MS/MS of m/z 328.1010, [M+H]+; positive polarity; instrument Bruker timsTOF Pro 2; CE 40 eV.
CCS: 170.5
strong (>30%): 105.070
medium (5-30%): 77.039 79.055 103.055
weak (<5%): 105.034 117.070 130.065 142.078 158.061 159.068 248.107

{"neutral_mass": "327.0929", "precursor_ion": "C18H18NO3S+", "formula": "C18H17NO3S", "rdbe": "11", "groups": "sulfone; benzene ring", "smiles": "Cc1ccccc1CS(=O)(=O)Cc1coc(-c2ccccc2)n1"}
